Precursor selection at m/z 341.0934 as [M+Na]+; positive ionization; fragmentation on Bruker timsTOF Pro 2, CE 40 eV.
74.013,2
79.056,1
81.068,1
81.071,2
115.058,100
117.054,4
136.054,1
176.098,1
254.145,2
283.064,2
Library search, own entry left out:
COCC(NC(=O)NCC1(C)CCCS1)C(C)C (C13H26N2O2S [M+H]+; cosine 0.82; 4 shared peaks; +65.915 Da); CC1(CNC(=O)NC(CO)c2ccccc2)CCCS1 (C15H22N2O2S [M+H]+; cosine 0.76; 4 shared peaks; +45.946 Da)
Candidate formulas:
C24H14O (-0.9 ppm), C16H18N2O3S (+1.2 ppm), C10H24Cl2N4OS (-1.9 ppm), C11H19ClN6OS (+3.8 ppm), C10H21Cl2FN4O2 (+5.1 ppm); 63 CHNOPSFCl formulas within 10 ppm
Elemental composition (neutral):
C16H18N2O3S
Enter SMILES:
Cc1nnc(-c2cccc(C(=O)OCC3CCSCC3)c2)o1
Chemical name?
(thian-4-yl)methyl 3-(5-methyl-1,3,4-oxadiazol-2-yl)benzoate
